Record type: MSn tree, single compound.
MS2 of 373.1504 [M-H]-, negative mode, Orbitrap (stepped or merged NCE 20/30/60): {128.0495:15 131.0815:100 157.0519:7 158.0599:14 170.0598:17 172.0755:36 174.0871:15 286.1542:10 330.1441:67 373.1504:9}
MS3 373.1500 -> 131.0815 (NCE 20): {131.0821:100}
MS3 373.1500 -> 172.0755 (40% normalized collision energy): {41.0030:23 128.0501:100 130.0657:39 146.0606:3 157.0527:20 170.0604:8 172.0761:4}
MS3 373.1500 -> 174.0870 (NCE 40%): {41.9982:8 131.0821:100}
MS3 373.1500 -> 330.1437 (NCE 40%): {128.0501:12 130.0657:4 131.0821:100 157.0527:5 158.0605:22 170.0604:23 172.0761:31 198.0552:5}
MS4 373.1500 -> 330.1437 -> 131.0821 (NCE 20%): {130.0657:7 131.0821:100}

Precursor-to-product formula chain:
C18H21N4O5- -(CHNO)-> C17H20N3O4- -(C12H9NO2)-> C5H11N2O2-
FORMULA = C18H22N4O5
CLASS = Carboxylic acids and derivatives / Amino acids, peptides, and analogues
SMILES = c1ccc2c(C(C)=O)cn(CC(=O)NC(CCCNC(N)=O)C(=O)O)c2c1
